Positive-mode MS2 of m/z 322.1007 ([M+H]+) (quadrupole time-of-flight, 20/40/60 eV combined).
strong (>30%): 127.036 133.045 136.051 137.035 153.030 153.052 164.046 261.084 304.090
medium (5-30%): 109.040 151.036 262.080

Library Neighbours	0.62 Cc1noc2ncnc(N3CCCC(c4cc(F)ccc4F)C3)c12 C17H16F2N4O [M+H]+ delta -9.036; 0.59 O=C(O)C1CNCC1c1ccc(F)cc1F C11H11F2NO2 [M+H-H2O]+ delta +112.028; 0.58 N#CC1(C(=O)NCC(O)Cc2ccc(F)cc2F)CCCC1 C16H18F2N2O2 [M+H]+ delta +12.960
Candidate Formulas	C9H19Cl2F2N5O (-0.2 ppm), C15H13F2N3O3 (+2.9 ppm), C8H10F3N9O2 (+7.7 ppm), C10H11F4N7O (-8.4 ppm), C13H21FNO3PS (-9.2 ppm); 62 CHNOPSFCl formulas within 10 ppm
Formula	C15H13F2N3O3
Smiles	Cn1ncc(C(=O)O)c1C(=O)NC1CC1c1cccc(F)c1F
